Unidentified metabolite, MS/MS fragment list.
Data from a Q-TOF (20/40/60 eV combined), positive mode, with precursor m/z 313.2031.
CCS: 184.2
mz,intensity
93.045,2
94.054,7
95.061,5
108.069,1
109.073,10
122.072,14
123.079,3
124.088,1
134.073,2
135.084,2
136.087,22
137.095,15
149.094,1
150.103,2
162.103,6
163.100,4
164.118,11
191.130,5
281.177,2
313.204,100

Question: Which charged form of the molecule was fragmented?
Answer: [M+H]+
Question: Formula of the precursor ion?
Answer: C18H25N4O+
Question: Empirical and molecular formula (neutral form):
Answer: C18H24N4O
Question: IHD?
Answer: 9
Question: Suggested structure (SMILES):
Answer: c1cccc(C(CN2CCN(c3ccnc(C)n3)CC2)OC)c1
